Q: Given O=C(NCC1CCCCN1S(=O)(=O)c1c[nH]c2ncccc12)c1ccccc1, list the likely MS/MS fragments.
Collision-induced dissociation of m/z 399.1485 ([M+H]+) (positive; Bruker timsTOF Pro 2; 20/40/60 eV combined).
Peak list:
77.0392 27 C6H5+
81.0706 8 C6H9+
98.0967 50 C6H12N+
105.0339 77 C7H5O+
117.0451 14 C7H5N2+
133.0400 49
181.0071 42 C7H5N2O2S+
201.1392 61 C13H17N2+
202.1261 37
219.1499 66 C13H19N2O+
278.0966 10 C13H16N3O2S+
399.1493 100 C20H23N4O3S+
CCS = 187.2
